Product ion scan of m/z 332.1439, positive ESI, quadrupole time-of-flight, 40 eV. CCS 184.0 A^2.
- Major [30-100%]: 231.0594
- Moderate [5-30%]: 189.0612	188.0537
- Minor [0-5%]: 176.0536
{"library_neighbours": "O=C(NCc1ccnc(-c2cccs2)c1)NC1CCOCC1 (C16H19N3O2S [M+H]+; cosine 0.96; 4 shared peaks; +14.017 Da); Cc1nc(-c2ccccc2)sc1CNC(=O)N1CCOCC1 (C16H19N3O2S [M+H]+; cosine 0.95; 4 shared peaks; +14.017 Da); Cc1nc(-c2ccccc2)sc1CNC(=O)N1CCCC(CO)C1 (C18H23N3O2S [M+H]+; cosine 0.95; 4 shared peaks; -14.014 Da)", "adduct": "[M+H]+", "candidate_formulas": "C17H21N3O2S (+3.6 ppm), C13H21N3O7 (-4.0 ppm), C16H23ClFNO3 (+4.8 ppm), C19H19F2NO2 (-5.3 ppm), C12H26ClNO7 (-9.5 ppm); 52 CHNOPSFCl formulas within 10 ppm", "formula": "C17H21N3O2S", "precursor_ion": "C17H22N3O2S+", "smiles": "Cc1nc(-c2ccccc2)sc1CNC(=O)N1CCOC(C)C1"}
